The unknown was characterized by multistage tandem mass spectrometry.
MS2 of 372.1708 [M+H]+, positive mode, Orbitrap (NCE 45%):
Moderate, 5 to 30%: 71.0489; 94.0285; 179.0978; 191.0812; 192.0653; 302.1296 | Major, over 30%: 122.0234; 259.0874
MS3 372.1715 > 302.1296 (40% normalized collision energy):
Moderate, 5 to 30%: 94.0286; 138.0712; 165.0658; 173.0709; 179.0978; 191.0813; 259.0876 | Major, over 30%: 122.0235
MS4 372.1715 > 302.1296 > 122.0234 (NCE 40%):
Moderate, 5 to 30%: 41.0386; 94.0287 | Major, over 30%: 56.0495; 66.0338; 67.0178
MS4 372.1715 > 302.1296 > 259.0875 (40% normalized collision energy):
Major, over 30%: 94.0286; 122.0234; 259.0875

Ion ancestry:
C20H23FN3O3+ -(C4H6O)-> C16H17FN3O2+ -(C10H13FN2)-> C6H4NO2+
C20H23FN3O3+ -(C4H6O)-> C16H17FN3O2+ -(C2H5N)-> C14H12FN2O2+
Formula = C20H22FN3O3
Smiles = O=C(c1ccnc(OC2CCOC2)c1)N1CCN(c2ccc(F)cc2)CC1
